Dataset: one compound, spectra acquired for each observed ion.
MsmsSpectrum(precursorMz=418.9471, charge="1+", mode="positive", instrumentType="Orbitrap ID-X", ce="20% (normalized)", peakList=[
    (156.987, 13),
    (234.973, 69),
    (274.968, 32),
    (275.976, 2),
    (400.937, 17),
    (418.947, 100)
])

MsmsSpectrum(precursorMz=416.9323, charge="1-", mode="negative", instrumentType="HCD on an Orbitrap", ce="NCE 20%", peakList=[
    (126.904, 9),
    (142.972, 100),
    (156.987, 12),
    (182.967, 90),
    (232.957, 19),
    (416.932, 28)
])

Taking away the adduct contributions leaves 417.9398 from 418.9471 as [M+H]+, 417.9396 from 416.9323 as [M-H]-.
Empirical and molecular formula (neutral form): C14H12ClIN2OS. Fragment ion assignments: from the [M-H]- precursor, 232.957 C6H6IN2-, 142.972 C6H4ClS-, 126.904 I-. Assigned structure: Cc1cc(I)cnc1NC(=O)CSc1ccc(Cl)cc1.
